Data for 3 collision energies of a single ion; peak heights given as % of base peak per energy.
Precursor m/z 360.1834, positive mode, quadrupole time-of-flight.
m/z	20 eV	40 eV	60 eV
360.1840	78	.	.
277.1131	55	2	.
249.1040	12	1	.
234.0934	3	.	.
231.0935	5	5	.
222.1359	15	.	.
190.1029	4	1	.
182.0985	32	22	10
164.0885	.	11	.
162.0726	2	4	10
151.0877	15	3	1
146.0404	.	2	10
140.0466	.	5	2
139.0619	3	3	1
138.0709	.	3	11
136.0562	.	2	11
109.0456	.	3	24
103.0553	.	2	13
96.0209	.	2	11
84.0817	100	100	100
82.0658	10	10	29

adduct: [M+H]+
fragments: 182.0985 C10H13FNO+; 164.0885 C10H11FN+; 146.0404 C9H5FN+; 138.0709 C8H9FN+; 136.0562 C8H7FN+; 109.0456 C7H6F+; 84.0817 C5H10N+; 82.0658 C5H8N+
formula: C18H22FN5O2
name: 2-(2-fluorophenyl)-4-[1-(piperidin-4-yl)-1H-1,2,3-triazole-4-carbonyl]morpholine
smiles: O=C(c1cn(C2CCNCC2)nn1)N1CCOC(c2ccccc2F)C1
